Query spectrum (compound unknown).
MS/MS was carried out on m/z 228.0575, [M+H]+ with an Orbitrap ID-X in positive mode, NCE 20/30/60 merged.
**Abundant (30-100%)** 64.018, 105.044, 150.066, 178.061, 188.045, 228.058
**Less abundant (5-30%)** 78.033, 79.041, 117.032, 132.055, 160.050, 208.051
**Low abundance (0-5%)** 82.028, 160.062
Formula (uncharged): C9H7F2N3O2. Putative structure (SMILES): Cn1ncc2nc(C(F)F)c(C(=O)O)cc21.
